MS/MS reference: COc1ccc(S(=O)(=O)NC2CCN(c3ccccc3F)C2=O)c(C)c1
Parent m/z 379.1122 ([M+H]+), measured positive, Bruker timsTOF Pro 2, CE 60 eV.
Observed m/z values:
77.039 | 42,
78.046 | 29,
79.054 | 3,
91.055 | 98,
105.034 | 5,
106.042 | 15,
108.058 | 17,
109.011 | 4,
121.065 | 100,
124.056 | 6,
137.060 | 19
